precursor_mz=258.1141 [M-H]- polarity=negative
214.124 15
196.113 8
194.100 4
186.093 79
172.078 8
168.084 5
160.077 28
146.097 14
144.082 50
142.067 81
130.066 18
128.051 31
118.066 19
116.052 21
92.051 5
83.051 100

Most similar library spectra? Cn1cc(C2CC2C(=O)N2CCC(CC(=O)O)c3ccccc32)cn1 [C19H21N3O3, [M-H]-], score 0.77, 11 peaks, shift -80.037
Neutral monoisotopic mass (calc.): 259.1208
Formula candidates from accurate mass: C7H19ClFN5O2 (+0.9 ppm), C15H17NO3 (+2.1 ppm), C13H14FN5 (-7.5 ppm); 13 CHNOPSFCl formulas within 10 ppm
Proposed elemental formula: C15H17NO3
Major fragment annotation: 186.093 C12H12NO-, 160.077 C10H10NO-, 144.082 C10H10N-, 142.067 C10H8N-, 128.051 C9H6N-, 118.066 C8H8N-, 116.052 C8H6N-, 83.051 C5H7O-
Write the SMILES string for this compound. O=C(O)CC1CCN(C(=O)C2CC2)c2ccccc21
What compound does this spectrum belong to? 2-(1-cyclopropanecarbonyl-1,2,3,4-tetrahydroquinolin-4-yl)acetic acid
Instrument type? Bruker timsTOF Pro 2
Energy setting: 40 eV
CCS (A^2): 168.8
